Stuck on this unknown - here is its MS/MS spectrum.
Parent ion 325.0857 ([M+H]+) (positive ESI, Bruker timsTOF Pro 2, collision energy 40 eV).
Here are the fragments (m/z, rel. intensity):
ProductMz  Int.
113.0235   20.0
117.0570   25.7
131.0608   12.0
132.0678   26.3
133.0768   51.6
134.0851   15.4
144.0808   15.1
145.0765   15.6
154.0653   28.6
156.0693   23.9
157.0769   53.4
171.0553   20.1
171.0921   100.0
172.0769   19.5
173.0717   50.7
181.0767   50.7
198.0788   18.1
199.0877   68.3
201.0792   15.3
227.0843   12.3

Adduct [M+H]+ -> M = 325.0857 - 1.0073 = 324.0784 Da
Accurate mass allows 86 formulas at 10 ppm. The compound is C14H16N2O5S (+1.3 ppm, 8 rings plus double bonds).
Explained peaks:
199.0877 C12H11N2O+, loss of C2H6O4S
181.0767 C12H9N2+, loss of C2H8O5S
173.0717 C10H9N2O+, loss of C4H8O4S
171.0921 C11H11N2+, loss of C3H6O5S
157.0769 C10H9N2+, loss of C4H8O5S
154.0653 C11H8N+, loss of C3H9NO5S
133.0768 C8H9N2+, loss of C6H8O5S
Fragment-to-structure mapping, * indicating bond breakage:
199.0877 *C1CC1C(=O)Nc1cccc2c1CCN2*
133.0768 *Nc1cccc2c1CCN2*
Annotation: CS(=O)(=O)N1CCc2c(NC(=O)C3CC3C(=O)O)cccc21, C14H16N2O5S
